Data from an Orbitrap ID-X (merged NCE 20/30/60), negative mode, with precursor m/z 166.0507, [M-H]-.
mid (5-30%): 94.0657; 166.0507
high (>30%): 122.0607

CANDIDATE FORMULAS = C6H11F2NS (-0.3 ppm), C8H9NO3 (-1.6 ppm)
FORMULA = C8H9NO3
NEUTRAL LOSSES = CO2 (carbon dioxide) to 122.0607
SMILES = CCc1cc(C(=O)O)cc(=O)[nH]1
